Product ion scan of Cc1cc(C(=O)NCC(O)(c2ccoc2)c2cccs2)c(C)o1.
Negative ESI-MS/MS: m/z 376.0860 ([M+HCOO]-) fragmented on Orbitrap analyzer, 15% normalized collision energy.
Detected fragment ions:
44.998 811
97.029 24 C5H5O2-
148.040 48
246.077 999 C13H12NO4-
330.080 502 C17H16NO4S-
